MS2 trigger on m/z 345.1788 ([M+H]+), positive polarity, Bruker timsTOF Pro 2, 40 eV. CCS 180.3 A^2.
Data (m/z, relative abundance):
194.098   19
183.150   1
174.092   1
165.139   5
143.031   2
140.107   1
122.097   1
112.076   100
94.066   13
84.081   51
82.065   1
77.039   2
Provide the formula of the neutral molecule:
C17H23F3N2O2
Functional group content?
amide; secondary amine; benzene ring; piperidine; trifluoromethyl
Tentative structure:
CCC(CNC(=O)C1CCNCC1)Oc1ccccc1C(F)(F)F
